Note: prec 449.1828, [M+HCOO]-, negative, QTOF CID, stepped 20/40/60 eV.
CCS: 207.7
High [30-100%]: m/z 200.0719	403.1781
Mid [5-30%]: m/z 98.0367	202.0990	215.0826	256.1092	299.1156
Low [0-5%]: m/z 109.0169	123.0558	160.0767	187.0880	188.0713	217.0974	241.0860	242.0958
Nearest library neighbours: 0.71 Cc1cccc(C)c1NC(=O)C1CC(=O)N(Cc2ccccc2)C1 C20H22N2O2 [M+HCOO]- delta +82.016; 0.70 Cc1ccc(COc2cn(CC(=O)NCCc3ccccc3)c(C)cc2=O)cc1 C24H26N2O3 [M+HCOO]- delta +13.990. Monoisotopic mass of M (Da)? 404.1848. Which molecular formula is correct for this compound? C23H24N4O3. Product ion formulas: 403.1781 C23H23N4O3-, 299.1156 C15H15N4O3-, 256.1092 C14H14N3O2-, 215.0826 C12H11N2O2-, 202.0990 C11H12N3O-, 98.0367 C3H4N3O-. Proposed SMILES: O=C(Cc1noc(C2CC(=O)N(Cc3ccccc3)C2)n1)NCCc1ccccc1.
